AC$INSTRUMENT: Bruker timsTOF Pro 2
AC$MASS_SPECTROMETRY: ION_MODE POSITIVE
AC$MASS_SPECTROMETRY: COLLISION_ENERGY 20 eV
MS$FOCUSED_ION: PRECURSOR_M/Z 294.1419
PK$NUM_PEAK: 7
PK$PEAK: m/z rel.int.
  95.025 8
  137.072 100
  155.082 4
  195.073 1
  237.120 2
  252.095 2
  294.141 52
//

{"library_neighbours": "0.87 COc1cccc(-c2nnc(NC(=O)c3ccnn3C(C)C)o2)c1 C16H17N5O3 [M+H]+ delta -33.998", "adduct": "[M+H]+", "candidate_formulas": "C15H17F2N3O (+2.2 ppm), C9H19N5O6 (+3.7 ppm), C15H20FN3S (-5.4 ppm); 20 CHNOPSFCl formulas within 10 ppm", "formula": "C15H17F2N3O", "precursor_ion": "C15H18F2N3O+", "groups": "amide; benzene ring; imidazole; aryl fluoride", "name": "N-[(3,5-difluorophenyl)methyl]-N-methyl-1-(propan-2-yl)-1H-imidazole-4-carboxamide", "smiles": "CC(C)n1cnc(C(=O)N(C)Cc2cc(F)cc(F)c2)c1"}
